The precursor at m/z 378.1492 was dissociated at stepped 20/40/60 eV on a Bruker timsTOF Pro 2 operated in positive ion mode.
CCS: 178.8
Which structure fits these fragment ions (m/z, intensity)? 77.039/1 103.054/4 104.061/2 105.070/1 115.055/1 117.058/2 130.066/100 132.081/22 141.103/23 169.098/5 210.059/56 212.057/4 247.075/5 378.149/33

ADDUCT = [M+H]+
FORMULA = C18H23N3O4S
SMILES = CS(=O)(=O)N1Cc2ccccc2CC1C(=O)N1CCN2C(=O)CCC2C1
